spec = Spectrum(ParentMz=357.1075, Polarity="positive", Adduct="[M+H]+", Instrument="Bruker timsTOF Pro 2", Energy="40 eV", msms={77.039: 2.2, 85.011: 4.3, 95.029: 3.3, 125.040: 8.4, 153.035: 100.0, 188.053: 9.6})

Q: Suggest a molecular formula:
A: C19H17FN2O2S
Q: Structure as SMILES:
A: COc1ccc(C(=O)NCCc2csc(-c3ccccc3)n2)cc1F
